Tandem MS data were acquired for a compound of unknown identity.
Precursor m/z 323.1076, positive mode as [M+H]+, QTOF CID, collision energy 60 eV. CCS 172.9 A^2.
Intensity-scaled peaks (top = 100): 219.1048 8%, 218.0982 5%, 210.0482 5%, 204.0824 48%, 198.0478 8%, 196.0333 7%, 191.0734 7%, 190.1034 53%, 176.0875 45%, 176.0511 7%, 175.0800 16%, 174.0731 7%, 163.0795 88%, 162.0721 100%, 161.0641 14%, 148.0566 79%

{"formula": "C15H16ClFN4O", "name": "1-(8-chloro-6-fluoro-5-methyl-1,2,3,4-tetrahydroquinolin-1-yl)-2-(1H-1,2,4-triazol-1-yl)propan-1-one", "smiles": "Cc1c(F)cc(Cl)c2c1CCCN2C(=O)C(C)n1cncn1"}
